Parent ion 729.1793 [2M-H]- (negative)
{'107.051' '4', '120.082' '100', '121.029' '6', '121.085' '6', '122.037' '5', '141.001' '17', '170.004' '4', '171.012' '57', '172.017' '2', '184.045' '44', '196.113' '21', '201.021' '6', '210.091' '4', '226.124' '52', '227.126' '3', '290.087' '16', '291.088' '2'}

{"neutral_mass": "365.0933", "formula": "C17H19NO6S", "fragments": "290.087 C15H16NO3S-; 201.021 C8H9O4S-; 184.045 C8H10NO2S-; 171.012 C7H7O3S-; 120.082 C8H10N-", "smiles": "COc1cc(S(=O)(=O)N(C)c2cccc(C)c2)cc(C(=O)O)c1OC", "instrument": "Bruker timsTOF Pro 2", "collision_energy": "60 eV", "ccs": "250.9"}
